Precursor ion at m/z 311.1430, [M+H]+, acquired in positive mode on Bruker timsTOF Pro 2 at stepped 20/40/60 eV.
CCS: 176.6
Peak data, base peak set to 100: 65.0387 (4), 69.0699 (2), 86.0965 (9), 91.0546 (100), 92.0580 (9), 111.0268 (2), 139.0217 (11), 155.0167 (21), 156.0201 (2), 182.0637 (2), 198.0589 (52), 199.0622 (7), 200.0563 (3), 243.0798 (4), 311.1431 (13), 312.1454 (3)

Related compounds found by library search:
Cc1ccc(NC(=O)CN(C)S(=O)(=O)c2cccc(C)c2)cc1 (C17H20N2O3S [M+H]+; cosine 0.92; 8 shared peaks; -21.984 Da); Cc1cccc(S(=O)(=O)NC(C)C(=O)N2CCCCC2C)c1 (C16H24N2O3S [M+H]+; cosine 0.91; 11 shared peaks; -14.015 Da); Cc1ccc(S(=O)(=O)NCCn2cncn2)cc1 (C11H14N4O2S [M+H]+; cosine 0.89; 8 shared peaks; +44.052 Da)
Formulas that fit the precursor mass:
C8H22N8OS2 (-0.2 ppm), C15H22N2O3S (+2.0 ppm), C10H17F3N6O2 (-2.5 ppm), C9H23N6O2PS (+5.3 ppm), C13H19FN6S (-6.0 ppm); 37 CHNOPSFCl formulas within 10 ppm
Q: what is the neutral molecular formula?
C15H22N2O3S
Can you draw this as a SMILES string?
c1(C)cccc(S(=O)(=O)NC(C)C(=O)NC2CCCC2)c1
